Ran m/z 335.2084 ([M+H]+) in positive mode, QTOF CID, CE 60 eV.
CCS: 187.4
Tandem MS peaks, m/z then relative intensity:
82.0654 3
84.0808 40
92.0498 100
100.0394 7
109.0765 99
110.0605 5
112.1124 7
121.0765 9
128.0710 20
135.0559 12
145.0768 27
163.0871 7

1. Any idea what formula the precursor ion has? C17H27N4O3+
2. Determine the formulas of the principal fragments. 109.0765 C6H9N2+; 92.0498 C6H6N+; 84.0808 C5H10N+
3. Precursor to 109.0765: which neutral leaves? C11H18N2O3
4. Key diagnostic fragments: 84.0808 = tetrahydropyridinium (piperidine type)
5. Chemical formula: C17H26N4O3
6. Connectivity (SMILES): CCOC1CCN(C(=O)NCCC(=O)Nc2ccc(C)cn2)CC1
7. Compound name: 3-[(4-ethoxypiperidine-1-carbonyl)amino]-N-(5-methylpyridin-2-yl)propanamide
